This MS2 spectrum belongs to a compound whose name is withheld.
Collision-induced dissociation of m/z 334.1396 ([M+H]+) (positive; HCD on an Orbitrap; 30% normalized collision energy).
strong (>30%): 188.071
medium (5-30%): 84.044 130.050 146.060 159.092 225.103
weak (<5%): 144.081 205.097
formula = C16H19N3O5
smiles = C(N)(CCC(=O)NC(Cc1c[nH]c2ccccc12)C(=O)O)C(=O)O
name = Bestim
